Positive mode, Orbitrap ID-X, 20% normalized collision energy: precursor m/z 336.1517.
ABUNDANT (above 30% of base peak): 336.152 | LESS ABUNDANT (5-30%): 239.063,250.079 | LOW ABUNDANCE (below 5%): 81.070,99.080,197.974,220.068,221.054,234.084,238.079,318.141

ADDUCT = [M+H]+
FORMULA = C17H19F2N3O2
GROUPS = amide; benzene ring; pyrazole; aryl fluoride
SMILES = Cc1cc(C(=O)NCC2CCCOC2)nn1-c1ccc(F)cc1F
